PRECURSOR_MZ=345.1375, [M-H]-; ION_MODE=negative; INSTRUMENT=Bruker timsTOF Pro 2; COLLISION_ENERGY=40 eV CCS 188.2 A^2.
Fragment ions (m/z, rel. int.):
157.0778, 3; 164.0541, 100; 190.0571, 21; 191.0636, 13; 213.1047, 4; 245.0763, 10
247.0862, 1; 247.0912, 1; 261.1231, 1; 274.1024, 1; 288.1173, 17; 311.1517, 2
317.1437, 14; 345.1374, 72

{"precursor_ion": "C17H21N4O2S-", "neutral_losses": "CO (carbon monoxide) to 317.1437", "formula": "C17H22N4O2S", "groups": "amide, lactam, tertiary amine, nitrile, piperazine, thiophene", "smiles": "N#Cc1c(NC(=O)CCN2CCNC(=O)C2)sc2c1CCCCC2", "name": "N-{3-cyano-4H,5H,6H,7H,8H-cyclohepta[b]thiophen-2-yl}-3-(3-oxopiperazin-1-yl)propanamide"}
